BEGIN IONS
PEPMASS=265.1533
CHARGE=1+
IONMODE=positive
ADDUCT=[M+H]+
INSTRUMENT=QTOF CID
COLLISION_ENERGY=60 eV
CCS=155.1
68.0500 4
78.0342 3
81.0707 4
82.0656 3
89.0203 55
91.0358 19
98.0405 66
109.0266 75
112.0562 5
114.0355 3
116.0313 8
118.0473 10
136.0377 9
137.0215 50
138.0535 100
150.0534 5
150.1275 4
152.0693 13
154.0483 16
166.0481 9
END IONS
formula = C12H19F3N2O
rdbe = 3
smiles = NC(=O)C1CN(CC2CCCC2)CC1C(F)(F)F
name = (3S,4S)-1-(cyclopentylmethyl)-4-(trifluoromethyl)pyrrolidine-3-carboxamide
